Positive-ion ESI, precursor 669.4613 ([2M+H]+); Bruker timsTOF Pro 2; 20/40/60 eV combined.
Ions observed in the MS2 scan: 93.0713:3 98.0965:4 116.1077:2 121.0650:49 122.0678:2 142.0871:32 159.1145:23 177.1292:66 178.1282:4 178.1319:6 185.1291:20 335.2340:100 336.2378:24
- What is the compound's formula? C19H30N2O3
- Propose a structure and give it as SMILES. CC(C)COc1ccc(C(C)NC(=O)N2CCC(C(C)O)C2)cc1
